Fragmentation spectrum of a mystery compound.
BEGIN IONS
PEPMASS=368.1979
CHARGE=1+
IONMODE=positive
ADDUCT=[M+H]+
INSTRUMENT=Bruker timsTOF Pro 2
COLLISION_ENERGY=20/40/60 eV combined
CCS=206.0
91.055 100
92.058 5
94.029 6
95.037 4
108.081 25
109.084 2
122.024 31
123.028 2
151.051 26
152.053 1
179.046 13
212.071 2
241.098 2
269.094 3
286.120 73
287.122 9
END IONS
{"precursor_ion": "C21H26N3O3+", "fragments": "286.120 C15H16N3O3+; 179.046 C8H7N2O3+; 151.051 C7H7N2O2+; 122.024 C6H4NO2+; 108.081 C7H10N+; 95.037 C5H5NO+; 94.029 C5H4NO+; 91.055 C7H7+", "formula": "C21H25N3O3", "rdbe": "11", "groups": "amide, benzene ring, pyridine", "smiles": "O=C(NCC(=O)NCc1ccccc1)c1ccnc(OC2CCCCC2)c1"}
